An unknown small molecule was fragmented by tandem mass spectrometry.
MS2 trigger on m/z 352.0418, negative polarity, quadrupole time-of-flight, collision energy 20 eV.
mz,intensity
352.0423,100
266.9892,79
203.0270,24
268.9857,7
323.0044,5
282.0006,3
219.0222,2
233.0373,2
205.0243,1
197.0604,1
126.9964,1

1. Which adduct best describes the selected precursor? [M-H]-
2. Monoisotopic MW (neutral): 353.0489
3. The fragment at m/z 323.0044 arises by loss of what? C2H5
4. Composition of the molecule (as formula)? C16H16ClNO4S
5. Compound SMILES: O=S(=O)(NC1(CO)CC1)c1ccc(Oc2ccccc2)c(Cl)c1
